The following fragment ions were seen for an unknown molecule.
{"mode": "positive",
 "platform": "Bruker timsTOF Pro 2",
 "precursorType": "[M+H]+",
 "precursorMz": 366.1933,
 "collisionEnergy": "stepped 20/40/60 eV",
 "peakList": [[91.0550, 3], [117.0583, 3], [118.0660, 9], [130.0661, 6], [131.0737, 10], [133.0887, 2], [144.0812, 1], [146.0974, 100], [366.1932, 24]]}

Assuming [M+H]+, what neutral mass results? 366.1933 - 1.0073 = 365.1860 Da.
Mass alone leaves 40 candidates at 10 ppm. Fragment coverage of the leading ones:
C20H23N5O2 +2.3 ppm, 98%
C15H21F2N9 -7.6 ppm, 100%
C18H22F3N5 +9.0 ppm, 100%
No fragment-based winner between C20H23N5O2 and C15H21F2N9; C20H23N5O2 is assigned (+2.3 ppm, RDBE 12).
Observed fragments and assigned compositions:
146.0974 C10H12N+, loss of C10H12N4O2
131.0737 C9H9N+, loss of C11H15N4O2
130.0661 C9H8N+, loss of C11H16N4O2
118.0660 C8H8N+, loss of C12H16N4O2
117.0583 C8H7N+, loss of C12H17N4O2
91.0550 C7H7+, loss of C13H17N5O2; benzyl/tropylium
Putative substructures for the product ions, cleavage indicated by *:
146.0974 *CN1CCCc2ccccc21
131.0737 *N1CCCc2ccccc21
130.0661 *N1CCCc2ccccc21
91.0550 *Cc1ccccc1*
It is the C20H23N5O2 compound drawn as Cc1nc(C#N)c(N2CCN(C(=O)CN3CCCc4ccccc43)CC2)o1.
